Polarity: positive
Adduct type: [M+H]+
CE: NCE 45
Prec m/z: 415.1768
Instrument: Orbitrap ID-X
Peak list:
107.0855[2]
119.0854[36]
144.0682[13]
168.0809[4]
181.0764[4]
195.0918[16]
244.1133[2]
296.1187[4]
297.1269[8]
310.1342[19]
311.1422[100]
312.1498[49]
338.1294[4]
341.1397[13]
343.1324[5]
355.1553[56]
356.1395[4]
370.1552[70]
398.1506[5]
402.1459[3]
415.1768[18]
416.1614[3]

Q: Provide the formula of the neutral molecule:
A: C24H22N4O3
Q: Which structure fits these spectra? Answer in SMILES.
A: c1cc(-n2ccnc2)ccc1-c1ccc(CCC(=O)O)n1-c1ccc(C(N)=O)cc1C
